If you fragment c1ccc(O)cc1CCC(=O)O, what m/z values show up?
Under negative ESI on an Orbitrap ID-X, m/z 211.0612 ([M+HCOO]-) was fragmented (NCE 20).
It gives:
strong (>30%): 165.056 [C9H9O3-]
medium (5-30%): 121.066 [C8H9O-] 119.050 [C8H7O-] 44.998 [CHO2-]
